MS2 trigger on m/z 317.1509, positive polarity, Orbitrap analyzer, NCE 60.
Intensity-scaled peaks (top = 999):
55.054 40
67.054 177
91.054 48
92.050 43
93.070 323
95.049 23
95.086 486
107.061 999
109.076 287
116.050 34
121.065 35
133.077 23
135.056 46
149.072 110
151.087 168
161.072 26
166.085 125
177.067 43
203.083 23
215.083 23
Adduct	[M+H]+
Formula	C17H20N2O4
Smiles	CC(=O)Nc1ccc(NC(=O)C2CC(C)=CCC2C(=O)O)cc1
